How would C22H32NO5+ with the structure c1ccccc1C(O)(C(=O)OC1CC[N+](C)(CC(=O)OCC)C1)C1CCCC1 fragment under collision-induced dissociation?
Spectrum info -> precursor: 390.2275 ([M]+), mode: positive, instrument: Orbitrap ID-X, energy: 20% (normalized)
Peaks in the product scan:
130.0860 (12), 170.1173 (2), 188.1278 (16), 390.2270 (100)
